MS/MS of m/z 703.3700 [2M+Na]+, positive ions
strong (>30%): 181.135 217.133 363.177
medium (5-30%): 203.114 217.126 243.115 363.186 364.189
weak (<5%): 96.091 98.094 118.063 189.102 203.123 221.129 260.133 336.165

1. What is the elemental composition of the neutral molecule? C19H24N4O2
2. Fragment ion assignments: 181.135 C10H17N2O+
3. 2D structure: O=C1CCCN1C1CCCN(CCc2nc(-c3ccccc3)no2)C1
4. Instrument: Bruker timsTOF Pro 2
5. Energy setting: 60 eV
6. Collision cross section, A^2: 255.3
